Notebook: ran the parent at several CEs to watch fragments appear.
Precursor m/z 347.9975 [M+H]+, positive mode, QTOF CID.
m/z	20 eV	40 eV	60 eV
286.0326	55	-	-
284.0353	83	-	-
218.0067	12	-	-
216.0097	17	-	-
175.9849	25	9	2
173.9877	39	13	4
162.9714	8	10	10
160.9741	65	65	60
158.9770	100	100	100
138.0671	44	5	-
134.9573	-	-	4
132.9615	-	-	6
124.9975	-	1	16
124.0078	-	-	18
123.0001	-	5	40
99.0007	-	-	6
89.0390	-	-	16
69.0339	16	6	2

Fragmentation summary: 158.9770 C7H5Cl2+; 123.0001 C7H4Cl+; 89.0390 C7H5+
Molecular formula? C12H11Cl2N3O3S
SMILES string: O=S(=O)(Cc1ccc(Cl)c(Cl)c1)Nc1noc(C2CC2)n1
